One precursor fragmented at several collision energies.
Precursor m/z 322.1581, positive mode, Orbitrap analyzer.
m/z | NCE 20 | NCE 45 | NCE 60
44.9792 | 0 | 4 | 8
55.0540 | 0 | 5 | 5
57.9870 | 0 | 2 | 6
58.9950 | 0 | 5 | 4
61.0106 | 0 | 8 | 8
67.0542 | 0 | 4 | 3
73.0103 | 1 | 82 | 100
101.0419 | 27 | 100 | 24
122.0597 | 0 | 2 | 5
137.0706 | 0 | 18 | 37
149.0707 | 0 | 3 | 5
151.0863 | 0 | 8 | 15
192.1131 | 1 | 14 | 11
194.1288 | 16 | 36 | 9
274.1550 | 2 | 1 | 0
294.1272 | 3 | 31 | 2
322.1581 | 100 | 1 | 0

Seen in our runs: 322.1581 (C16H24N3O2S+) tops the low-energy scan, 73.0103 (C3H5S+) tops the high-energy scan.
Adduct	[M+H]+
Fragments	294.1272 C14H20N3O2S+; 194.1288 C10H16N3O+; 192.1131 C10H14N3O+; 151.0863 C8H11N2O+; 137.0706 C7H9N2O+; 101.0419 C5H9S+; 73.0103 C3H5S+
Formula	C16H23N3O2S
Smiles	COc1cncc(N2CCN(C(=O)C3(SC)CCC3)CC2)c1
